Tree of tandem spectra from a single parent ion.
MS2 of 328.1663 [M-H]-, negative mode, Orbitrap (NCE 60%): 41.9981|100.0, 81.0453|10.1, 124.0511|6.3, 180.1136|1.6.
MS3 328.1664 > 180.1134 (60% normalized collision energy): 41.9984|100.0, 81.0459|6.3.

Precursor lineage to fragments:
C18H22N3O3- -(C9H8O2)-> C9H14N3O-
State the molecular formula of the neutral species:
C18H23N3O3
What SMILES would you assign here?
C(NC(=O)c1cnn(C(C)(C)C)c1C)C(C(=O)O)c1ccccc1
